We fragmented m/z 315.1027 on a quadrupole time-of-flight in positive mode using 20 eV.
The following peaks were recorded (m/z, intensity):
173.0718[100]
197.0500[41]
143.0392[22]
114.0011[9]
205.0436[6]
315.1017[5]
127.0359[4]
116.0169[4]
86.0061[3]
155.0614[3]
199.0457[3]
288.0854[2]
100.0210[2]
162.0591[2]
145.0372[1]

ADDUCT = [M+H]+
FORMULA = C14H14N6OS
PRECURSOR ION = C14H15N6OS+
SMILES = c1cccc(NC(=O)CCSc2nnnn2C2CC2)c1C#N
